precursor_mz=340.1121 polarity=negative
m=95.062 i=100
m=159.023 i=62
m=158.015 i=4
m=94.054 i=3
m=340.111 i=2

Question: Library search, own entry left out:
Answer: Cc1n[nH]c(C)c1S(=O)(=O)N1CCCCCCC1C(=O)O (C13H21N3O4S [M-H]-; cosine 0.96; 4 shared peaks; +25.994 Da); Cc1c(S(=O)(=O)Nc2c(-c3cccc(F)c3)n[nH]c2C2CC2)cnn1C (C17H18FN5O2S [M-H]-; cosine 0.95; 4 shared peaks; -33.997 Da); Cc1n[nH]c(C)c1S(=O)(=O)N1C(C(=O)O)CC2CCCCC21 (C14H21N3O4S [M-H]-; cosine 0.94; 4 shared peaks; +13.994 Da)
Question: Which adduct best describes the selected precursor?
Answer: [M-H]-
Question: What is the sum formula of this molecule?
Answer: C18H19N3O2S
Question: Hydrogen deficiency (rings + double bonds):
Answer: 11
Question: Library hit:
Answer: N-(2-benzylphenyl)-3,5-dimethyl-1H-pyrazole-4-sulfonamide
Question: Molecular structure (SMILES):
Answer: Cc1n[nH]c(C)c1S(=O)(=O)Nc1ccccc1Cc1ccccc1
Question: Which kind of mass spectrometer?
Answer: Bruker timsTOF Pro 2
Question: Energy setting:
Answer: 40 eV
Question: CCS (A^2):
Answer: 178.6
